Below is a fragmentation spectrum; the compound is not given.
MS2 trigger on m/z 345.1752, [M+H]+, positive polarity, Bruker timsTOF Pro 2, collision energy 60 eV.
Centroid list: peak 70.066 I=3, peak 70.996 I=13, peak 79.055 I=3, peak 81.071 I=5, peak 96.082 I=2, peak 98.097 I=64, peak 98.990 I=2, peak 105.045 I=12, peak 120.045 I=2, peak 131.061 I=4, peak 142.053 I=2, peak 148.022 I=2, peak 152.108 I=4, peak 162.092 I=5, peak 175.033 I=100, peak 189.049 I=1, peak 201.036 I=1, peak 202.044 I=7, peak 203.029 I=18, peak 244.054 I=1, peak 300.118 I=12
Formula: C18H24N4OS
Smiles: CN(C)CC1CCCCN1C(=O)Cc1csc(-c2cccnc2)n1
Name: 1-{2-[(dimethylamino)methyl]piperidin-1-yl}-2-[2-(pyridin-3-yl)-1,3-thiazol-4-yl]ethan-1-one
